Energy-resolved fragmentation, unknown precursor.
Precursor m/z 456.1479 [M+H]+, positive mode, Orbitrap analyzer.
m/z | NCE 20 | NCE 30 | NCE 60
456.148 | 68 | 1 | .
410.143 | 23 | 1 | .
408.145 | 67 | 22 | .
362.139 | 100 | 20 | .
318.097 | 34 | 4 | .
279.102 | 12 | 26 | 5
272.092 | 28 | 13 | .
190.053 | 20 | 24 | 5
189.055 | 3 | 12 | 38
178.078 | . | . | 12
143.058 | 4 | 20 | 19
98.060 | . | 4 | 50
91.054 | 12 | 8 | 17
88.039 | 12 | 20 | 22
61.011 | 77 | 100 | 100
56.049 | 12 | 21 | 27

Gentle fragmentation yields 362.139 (C22H20NO4+) as the main ion, while stronger fragmentation makes 61.011 (C2H5S+) the main ion.
Q: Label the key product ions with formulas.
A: 410.143 C23H24NO4S+, 408.145 C23H22NO6+, 362.139 C22H20NO4+, 318.097 C16H16NO6+, 279.102 C18H15O3+, 272.092 C15H14NO4+, 190.053 C7H12NO3S+, 189.055 C11H9O3+
Q: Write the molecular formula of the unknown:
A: C24H25NO6S
Q: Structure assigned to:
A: EiM07-17099
Q: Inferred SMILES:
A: CSCCC(NC(=O)COc1ccc2c(C)c(Cc3ccccc3)c(=O)oc2c1)C(=O)O
